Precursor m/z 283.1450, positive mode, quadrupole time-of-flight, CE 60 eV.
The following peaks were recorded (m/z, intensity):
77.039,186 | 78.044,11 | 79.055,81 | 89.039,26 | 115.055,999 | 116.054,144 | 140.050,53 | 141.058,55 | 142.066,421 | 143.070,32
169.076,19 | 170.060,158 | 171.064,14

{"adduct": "[M+H]+", "formula": "C17H18N2O2", "smiles": "C(O)C1C=CC(NC(=O)c2cccc3ccc(C)nc23)C1"}
